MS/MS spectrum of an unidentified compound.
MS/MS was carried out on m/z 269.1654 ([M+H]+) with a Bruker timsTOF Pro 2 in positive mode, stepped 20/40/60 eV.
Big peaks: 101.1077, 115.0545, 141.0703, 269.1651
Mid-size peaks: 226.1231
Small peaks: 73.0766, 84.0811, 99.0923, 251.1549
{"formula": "C17H20N2O", "smiles": "O=C(Cc1cccc2ccccc12)N1CCCNCC1"}
